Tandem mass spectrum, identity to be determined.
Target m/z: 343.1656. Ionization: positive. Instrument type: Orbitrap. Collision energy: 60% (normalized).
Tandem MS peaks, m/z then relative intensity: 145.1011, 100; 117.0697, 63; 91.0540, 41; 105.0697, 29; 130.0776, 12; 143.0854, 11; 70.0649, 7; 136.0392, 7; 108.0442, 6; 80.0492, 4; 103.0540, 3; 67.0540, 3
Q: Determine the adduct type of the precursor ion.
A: [M+H]+
Q: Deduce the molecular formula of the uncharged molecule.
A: C19H22N2O4
Q: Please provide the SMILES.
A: CC(O)(CCc1ccccc1)CNC(=O)Nc1ccc2c(c1)OCO2
